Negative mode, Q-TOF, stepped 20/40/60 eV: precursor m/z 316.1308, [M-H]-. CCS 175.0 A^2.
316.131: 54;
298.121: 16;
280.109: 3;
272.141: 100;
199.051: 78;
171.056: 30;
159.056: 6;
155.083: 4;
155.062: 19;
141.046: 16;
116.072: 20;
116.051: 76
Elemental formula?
C16H19N3O4
Proposed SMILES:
CC(C)N(CC(=O)O)C(=O)CNC(=O)c1cc2ccccc2[nH]1
